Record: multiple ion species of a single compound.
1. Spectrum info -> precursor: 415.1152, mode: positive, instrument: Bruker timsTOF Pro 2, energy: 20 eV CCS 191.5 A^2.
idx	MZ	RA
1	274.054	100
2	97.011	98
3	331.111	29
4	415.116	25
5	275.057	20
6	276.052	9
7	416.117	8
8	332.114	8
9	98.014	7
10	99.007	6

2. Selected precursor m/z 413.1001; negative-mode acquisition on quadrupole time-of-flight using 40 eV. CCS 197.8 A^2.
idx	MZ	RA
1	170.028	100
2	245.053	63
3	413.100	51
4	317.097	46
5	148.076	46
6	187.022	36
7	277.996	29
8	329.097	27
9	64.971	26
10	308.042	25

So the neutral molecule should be 414.1079 from 415.1152 as [M+H]+, 414.1074 from 413.1001 as [M-H]-.
formula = C21H22N2O3S2
fragments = from the [M-H]- precursor, 317.097 C16H17N2O3S-, 277.996 C12H8NO3S2-, 245.053 C13H11NO2S-, 170.028 C7H8NO2S-, 148.076 C9H10NO-
smiles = CCN(Cc1cccs1)C(=O)c1cccc(S(=O)(=O)NCc2ccccc2)c1
